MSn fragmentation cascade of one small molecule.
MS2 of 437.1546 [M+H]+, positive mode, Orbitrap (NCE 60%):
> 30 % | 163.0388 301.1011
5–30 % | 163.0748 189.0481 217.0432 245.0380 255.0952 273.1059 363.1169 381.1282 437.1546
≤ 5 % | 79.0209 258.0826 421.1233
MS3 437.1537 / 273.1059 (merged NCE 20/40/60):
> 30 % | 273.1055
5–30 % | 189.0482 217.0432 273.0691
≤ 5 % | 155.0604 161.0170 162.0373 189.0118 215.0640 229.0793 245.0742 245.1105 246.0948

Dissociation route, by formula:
C24H25N2O4S+, minus C9H8O3 gives C15H17N2OS+
FORMULA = C24H24N2O4S
SMILES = CCc1c2c(nc3sc(C(=O)c4ccc5c(c4)OCCO5)c(N)c13)CC(C)(C)CC2=O
